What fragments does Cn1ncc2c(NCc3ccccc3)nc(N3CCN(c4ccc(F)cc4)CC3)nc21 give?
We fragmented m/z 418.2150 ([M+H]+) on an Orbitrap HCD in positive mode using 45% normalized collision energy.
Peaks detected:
91.054 80 C7H7+
138.071 4 C8H9FN+
165.088 3
177.088 18 C7H9N6+
189.088 3 C8H9N6+
190.096 3 C8H10N6+
281.151 100 C15H17N6+
307.167 4 C17H19N6+
